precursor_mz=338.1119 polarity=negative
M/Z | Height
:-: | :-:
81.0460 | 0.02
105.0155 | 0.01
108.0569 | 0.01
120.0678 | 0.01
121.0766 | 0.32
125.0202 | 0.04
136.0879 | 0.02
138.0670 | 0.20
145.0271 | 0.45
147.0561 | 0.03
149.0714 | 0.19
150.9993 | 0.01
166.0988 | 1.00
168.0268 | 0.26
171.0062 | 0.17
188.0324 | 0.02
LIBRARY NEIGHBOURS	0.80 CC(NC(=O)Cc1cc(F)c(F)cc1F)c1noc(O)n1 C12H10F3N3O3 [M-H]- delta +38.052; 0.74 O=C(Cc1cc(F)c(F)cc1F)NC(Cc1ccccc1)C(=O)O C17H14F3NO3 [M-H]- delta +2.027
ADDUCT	[M-H]-
CANDIDATE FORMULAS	C16H16F3N3O2 (-0.8 ppm), C10H21ClF3N3O4 (+5.6 ppm), C22H14FN3 (+5.9 ppm), C11H22ClF4N3S (+9.6 ppm); 62 CHNOPSFCl formulas within 10 ppm
FORMULA	C16H16F3N3O2
PRECURSOR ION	C16H15F3N3O2-
SMILES	Cc1c[nH]c(C2(NC(=O)Cc3cc(F)c(F)cc3F)CCOC2)n1
NAME	N-[3-(4-methyl-1H-imidazol-2-yl)oxolan-3-yl]-2-(2,4,5-trifluorophenyl)acetamide
INSTRUMENT	Bruker timsTOF Pro 2
COLLISION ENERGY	40 eV
CCS	176.1
